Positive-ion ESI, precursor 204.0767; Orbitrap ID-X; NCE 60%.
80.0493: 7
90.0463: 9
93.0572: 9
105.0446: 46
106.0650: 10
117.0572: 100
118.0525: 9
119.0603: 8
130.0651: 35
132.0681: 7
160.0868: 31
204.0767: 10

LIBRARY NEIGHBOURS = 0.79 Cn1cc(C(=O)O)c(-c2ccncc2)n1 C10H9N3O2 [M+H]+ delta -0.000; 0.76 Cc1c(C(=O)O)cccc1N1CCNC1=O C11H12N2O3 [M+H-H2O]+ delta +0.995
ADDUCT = [M+H]+
NEUTRAL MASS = 203.0695
FORMULA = C10H9N3O2
FRAGMENTS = 160.0868 C9H10N3+, 80.0493 C5H6N+
SMILES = Cn1nc(-c2ccncc2)cc1C(=O)O
